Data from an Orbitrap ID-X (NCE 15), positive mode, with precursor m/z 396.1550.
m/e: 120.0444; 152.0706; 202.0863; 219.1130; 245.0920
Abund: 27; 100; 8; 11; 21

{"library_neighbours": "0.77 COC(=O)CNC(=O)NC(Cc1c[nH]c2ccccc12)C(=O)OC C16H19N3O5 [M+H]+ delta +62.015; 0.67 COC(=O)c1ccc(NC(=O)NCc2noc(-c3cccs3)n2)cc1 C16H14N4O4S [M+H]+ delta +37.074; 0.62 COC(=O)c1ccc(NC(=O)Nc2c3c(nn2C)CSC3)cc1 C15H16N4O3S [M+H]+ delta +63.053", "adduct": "[M+H]+", "neutral_mass": "395.1481", "formula": "C21H21N3O5", "precursor_ion": "C21H22N3O5+", "class": "Carboxylic acids and derivatives", "groups": "ester, methoxy, urea, benzene ring, indole", "smiles": "COC(=O)c1ccccc1NC(=O)NC(Cc1c[nH]c2ccccc12)C(=O)OC"}
